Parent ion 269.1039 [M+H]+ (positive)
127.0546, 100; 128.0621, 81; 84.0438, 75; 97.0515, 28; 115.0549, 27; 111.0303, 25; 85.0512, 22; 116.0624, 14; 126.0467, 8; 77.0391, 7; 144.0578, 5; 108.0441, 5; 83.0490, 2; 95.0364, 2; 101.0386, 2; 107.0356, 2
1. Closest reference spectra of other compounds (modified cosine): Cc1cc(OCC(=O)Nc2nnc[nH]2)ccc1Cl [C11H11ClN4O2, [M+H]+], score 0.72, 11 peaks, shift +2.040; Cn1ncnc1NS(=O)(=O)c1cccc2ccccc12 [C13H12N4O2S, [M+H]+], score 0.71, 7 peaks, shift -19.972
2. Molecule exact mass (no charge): 268.0960
3. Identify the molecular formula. C14H12N4O2
4. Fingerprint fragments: 77.0391 = phenyl
5. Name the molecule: 2-(naphthalen-1-yloxy)-N-(4H-1,2,4-triazol-3-yl)acetamide
6. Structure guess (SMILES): O=C(COc1cccc2ccccc12)Nc1nnc[nH]1
7. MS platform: Bruker timsTOF Pro 2
8. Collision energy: 60 eV
9. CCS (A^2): 159.3
